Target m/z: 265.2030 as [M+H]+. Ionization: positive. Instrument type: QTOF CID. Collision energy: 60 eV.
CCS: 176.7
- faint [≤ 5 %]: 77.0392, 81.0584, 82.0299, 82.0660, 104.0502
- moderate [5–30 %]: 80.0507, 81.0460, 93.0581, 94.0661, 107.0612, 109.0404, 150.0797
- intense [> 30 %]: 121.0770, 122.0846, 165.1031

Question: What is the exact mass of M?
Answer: 264.1950
Question: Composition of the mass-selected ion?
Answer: C14H25N4O+
Question: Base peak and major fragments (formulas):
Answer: 165.1031 C9H13N2O+; 122.0846 C7H10N2+; 121.0770 C7H9N2+; 94.0661 C6H8N+; 81.0460 C4H5N2+
Question: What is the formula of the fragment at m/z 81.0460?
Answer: C4H5N2+
Question: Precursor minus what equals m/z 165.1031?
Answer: C5H12N2
Question: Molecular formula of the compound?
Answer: C14H24N4O
Question: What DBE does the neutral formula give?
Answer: 5
Question: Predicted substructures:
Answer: amide; secondary amine; pyrrolidine; pyrazole
Question: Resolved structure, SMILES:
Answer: c1(C(C)(C)C)cc(C(=O)N(C)C2CCNC2)n(C)n1
